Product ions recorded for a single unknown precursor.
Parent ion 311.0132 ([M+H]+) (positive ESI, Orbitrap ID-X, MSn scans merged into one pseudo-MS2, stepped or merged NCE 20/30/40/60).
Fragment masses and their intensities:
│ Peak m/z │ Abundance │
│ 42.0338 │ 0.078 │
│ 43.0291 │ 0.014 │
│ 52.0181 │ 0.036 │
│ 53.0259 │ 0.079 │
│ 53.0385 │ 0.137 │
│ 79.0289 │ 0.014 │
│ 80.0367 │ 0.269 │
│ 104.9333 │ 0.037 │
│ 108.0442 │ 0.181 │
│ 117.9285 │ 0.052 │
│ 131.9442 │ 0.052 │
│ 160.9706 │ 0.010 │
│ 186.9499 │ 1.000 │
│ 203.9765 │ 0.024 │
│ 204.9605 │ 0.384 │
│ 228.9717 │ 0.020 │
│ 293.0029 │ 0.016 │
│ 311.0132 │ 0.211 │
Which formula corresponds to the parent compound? C11H11BrN4O2. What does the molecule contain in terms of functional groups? amide, furan, pyrazole, aryl bromide. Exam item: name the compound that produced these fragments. 4-bromo-1-methyl-N'-[(5-methyl-2-furyl)methylene]-1H-pyrazole-5-carbohydrazide. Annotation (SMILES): Cc1ccc(C=NNC(=O)c2c(Br)cnn2C)o1.
